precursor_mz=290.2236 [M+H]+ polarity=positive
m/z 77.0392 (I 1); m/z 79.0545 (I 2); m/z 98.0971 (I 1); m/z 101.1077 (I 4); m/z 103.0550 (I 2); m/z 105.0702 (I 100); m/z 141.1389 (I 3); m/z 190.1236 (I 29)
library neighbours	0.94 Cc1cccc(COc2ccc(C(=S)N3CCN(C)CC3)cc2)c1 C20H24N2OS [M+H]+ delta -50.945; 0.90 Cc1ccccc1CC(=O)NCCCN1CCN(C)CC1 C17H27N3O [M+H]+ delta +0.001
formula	C17H27N3O
fragments	190.1236 C12H16NO+; 105.0702 C8H9+; 101.1077 C5H13N2+
smiles	N1(C(C)CNC(=O)Cc2ccc(C)cc2)CCN(C)CC1
instrument	Bruker timsTOF Pro 2
collision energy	40 eV
ccs	173.8
